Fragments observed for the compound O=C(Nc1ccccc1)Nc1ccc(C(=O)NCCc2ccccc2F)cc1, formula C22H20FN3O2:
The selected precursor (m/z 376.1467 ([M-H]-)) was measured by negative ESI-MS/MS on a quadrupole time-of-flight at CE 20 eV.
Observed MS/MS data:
257.110 100 C15H14FN2O-
263.084 8 C16H11N2O2-
283.090 14 C16H12FN2O2-
